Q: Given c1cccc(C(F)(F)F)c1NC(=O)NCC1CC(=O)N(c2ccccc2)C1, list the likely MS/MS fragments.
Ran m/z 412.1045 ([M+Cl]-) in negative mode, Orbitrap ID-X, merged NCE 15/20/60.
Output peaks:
120.0250 3
140.0311 5
160.0372 100
215.0814 8
376.1268 86
412.1034 11
